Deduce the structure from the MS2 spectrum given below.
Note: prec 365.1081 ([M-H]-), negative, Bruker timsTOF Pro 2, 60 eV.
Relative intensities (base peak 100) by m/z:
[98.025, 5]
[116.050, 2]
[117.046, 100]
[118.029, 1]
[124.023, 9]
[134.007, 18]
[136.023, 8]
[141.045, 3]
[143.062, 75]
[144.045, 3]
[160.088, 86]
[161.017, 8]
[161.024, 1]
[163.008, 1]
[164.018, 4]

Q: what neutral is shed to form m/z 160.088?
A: C10H7NO2S
Q: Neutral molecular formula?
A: C19H18N4O2S
Q: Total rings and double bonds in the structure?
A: 13
Q: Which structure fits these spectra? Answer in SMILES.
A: CC(NC(=O)CN1C(=O)CSc2ccccc21)c1nc2ccccc2[nH]1
